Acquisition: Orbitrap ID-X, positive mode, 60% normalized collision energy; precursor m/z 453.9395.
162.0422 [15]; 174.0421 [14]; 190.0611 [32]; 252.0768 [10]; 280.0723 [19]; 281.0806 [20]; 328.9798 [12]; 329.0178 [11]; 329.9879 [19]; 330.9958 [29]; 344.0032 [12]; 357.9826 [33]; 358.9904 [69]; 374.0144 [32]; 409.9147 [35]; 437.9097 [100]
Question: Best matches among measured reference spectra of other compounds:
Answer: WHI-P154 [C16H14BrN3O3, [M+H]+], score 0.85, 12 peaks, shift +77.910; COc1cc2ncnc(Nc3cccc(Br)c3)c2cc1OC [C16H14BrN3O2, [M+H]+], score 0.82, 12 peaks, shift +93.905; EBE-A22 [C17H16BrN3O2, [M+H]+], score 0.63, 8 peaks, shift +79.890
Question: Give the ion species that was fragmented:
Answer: [M+H]+
Question: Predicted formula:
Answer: C16H13Br2N3O3
Question: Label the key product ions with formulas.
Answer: 437.9097 C15H10Br2N3O3+; 409.9147 C14H10Br2N3O2+; 358.9904 C15H10BrN3O3+; 357.9826 C15H9BrN3O3+; 190.0611 C9H8N3O2+
Question: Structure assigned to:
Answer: WHI-P97
Question: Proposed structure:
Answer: COc1cc2ncnc(Nc3cc(Br)c(O)c(Br)c3)c2cc1OC
